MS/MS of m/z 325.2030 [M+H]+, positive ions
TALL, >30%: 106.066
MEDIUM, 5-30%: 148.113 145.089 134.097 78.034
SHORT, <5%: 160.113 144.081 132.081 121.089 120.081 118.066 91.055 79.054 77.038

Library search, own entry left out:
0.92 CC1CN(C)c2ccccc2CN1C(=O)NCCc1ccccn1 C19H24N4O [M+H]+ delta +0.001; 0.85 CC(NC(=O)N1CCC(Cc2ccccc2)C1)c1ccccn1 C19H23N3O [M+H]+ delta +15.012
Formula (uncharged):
C19H24N4O
Precursor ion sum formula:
C19H25N4O+
Which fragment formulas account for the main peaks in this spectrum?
148.113 C10H14N+, 145.089 C10H11N+, 134.097 C9H12N+, 106.066 C7H8N+, 78.034 C5H4N+
Which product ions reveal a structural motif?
91.055 = benzyl/tropylium, 77.038 = phenyl
Q: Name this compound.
1,3-dimethyl-N-[1-(pyridin-2-yl)ethyl]-2,3,4,5-tetrahydro-1H-1,4-benzodiazepine-4-carboxamide
Structure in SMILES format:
CC(NC(=O)N1Cc2ccccc2N(C)CC1C)c1ccccn1
Instrument:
Bruker timsTOF Pro 2
CE:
60 eV
Collision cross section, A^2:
174.6
